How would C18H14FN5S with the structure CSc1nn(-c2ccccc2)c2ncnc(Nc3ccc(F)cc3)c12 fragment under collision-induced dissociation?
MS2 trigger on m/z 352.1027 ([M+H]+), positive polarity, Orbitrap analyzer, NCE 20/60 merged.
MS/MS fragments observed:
156.0553 [3]
277.0885 [14]
304.0994 [38] = C17H11FN5+
305.1070 [4] = C17H12FN5+
309.0607 [3]
336.0711 [22] = C17H11FN5S+
337.0791 [3] = C17H12FN5S+
352.1023 [100] = C18H15FN5S+
